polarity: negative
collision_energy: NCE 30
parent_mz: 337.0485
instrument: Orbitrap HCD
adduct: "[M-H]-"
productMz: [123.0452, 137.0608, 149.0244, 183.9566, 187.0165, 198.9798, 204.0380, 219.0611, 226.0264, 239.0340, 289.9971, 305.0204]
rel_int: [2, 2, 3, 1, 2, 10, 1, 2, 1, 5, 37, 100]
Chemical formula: C16H15ClO6. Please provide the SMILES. COc1cc(O)c(C(=O)c2c(C)cc(O)cc2OC)c(O)c1Cl. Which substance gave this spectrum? Griseophenone B. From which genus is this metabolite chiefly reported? Penicillium.
